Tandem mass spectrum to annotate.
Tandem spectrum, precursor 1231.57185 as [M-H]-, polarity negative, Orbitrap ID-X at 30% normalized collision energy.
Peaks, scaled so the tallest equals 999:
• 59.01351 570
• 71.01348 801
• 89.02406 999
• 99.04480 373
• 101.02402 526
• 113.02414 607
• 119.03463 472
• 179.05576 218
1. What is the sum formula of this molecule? C59H92O27
2. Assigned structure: CC=C(C)C(=O)OC1C(OC(C)=O)C2(CO)C(CC1(C)C)C1=CCC3C4(C)CCC(OC5OC(C(=O)O)C(O)C(OC6OCC(O)C(OC7OCC(O)C(O)C7O)C6O)C5OC5OC(CO)C(O)C(O)C5O)C(C)(C)C4CCC3(C)C1(C)C(O)C2O
